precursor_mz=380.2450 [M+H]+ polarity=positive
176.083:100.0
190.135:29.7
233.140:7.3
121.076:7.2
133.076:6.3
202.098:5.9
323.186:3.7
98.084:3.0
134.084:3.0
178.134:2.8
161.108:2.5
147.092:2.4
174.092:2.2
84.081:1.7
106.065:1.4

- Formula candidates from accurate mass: C22H29N5O (+1.4 ppm), C20H34N3O2P (-3.0 ppm), C17H29F4N5 (+4.8 ppm), C14H30FN7O4 (+8.9 ppm); 24 CHNOPSFCl formulas within 10 ppm
- Predicted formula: C22H29N5O
- Which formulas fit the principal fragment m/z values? 323.186 C19H23N4O+, 233.140 C12H17N4O+, 202.098 C11H12N3O+, 190.135 C11H16N3+, 176.083 C9H10N3O+, 133.076 C8H9N2+, 121.076 C7H9N2+, 98.084 C5H10N2+
- What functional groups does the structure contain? tertiary amine; urea; benzene ring; pyridine; piperazine
- Candidate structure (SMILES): Cc1ccc2c(c1)CCN(C(=O)NCc1ccc(N3CCN(C)CC3)nc1)C2
- MS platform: Bruker timsTOF Pro 2
- CE: 40 eV
- Collision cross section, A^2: 202.7
